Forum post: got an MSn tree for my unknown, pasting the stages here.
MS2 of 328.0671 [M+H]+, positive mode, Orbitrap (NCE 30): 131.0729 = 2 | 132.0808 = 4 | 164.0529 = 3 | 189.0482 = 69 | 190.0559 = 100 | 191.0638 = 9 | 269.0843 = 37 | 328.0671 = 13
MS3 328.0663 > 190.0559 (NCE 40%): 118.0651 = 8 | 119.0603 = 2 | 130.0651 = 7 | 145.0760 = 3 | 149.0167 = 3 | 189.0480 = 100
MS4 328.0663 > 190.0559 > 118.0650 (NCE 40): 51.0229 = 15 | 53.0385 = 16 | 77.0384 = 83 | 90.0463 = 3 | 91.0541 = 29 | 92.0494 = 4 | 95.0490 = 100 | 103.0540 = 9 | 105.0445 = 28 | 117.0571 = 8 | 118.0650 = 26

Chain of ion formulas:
C17H15ClN3S+ -(C7H5ClN)-> C10H10N2S+
FORMULA	C17H14ClN3S
SMILES	Cc1csc(=NN=Cc2ccccc2Cl)n1-c1ccccc1
